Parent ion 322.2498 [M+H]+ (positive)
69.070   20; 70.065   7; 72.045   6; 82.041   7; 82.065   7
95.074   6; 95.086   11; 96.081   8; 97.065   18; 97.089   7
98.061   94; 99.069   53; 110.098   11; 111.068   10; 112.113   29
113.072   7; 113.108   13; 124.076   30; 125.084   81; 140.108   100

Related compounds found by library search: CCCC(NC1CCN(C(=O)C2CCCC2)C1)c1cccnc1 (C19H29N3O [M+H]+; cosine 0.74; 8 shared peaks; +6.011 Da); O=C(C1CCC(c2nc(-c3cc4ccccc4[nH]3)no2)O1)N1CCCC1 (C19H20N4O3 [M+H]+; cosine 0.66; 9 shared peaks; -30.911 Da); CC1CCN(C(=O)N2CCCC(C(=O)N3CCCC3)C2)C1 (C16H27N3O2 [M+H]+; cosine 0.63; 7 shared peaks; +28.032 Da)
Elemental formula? C18H31N3O2
Assign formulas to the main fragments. 140.108 C8H14NO+; 125.084 C7H11NO+; 124.076 C7H10NO+; 112.113 C7H14N+; 99.069 C5H9NO+; 98.061 C5H8NO+; 97.065 C6H9O+; 69.070 C5H9+
Determine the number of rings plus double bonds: 5
Enter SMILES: CC(C(=O)NCCN1CCN(C(=O)C(C)C2CC2)CC1)C1CC1
MS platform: Bruker timsTOF Pro 2
Collision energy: 60 eV
Collision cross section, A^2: 188.3
